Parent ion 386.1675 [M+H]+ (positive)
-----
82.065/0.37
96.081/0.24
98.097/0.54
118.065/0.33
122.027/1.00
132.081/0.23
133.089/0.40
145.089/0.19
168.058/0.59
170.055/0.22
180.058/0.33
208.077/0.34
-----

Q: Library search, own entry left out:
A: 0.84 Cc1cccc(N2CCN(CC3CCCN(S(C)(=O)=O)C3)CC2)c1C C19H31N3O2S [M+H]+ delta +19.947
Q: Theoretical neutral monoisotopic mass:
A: 385.1591
Q: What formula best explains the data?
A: C18H28ClN3O2S
Q: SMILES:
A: C1CCN(S(C)(=O)=O)CC1CN1CCN(c2cc(Cl)ccc2C)CC1
Q: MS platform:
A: Bruker timsTOF Pro 2
Q: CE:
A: 60 eV
Q: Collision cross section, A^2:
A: 192.8
